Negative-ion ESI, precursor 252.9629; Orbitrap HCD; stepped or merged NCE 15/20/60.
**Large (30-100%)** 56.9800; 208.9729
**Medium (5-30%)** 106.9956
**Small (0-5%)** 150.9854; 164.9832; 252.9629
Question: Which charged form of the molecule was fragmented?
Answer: [M-H]-
Question: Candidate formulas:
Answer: C5H7ClN4O2S2 (+1.1 ppm), C7H2ClF3N2O3 (-1.7 ppm), C10H6O4S2 (-2.3 ppm), C9HF2N2O3P (+3.5 ppm); 15 CHNOPSFCl formulas within 5 ppm
Question: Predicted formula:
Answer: C10H6O4S2
Question: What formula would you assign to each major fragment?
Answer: 208.9729 C9H5O2S2-; 164.9832 C8H5S2-
Question: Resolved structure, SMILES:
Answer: O=C(O)c1ccc(-c2ccc(C(=O)O)s2)s1
